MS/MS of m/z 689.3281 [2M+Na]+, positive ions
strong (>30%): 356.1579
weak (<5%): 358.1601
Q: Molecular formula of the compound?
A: C17H23N3O4
Q: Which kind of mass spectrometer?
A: Bruker timsTOF Pro 2
Q: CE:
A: 60 eV
Q: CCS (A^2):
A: 252.6
